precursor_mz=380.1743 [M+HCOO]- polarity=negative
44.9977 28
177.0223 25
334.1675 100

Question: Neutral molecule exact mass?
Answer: 335.1764
Question: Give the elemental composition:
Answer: C18H26ClN3O
Question: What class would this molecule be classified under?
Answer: Quinolines and derivatives / Aminoquinolines and derivatives
Question: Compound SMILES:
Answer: CCN(CCO)CCCC(C)Nc1ccnc2cc(Cl)ccc12
Question: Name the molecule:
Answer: Hydroxychloroquine
Question: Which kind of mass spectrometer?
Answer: Orbitrap ID-X
Question: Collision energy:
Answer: stepped or merged NCE 15/20/60
